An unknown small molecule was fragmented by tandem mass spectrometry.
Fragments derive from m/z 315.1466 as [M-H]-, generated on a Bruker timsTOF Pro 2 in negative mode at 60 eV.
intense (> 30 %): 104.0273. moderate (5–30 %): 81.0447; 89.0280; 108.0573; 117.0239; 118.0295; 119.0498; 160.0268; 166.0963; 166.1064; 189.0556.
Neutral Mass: 316.1535
Fragments: 160.0268 C8H4N2O2-, 108.0573 C5H6N3-, 81.0447 C4H5N2-
Formula: C16H20N4O3
Groups: amide, methoxy, benzene ring
Smiles: CNC(=O)C1CCCC1Nc1nnc(-c2ccc(OC)cc2)o1
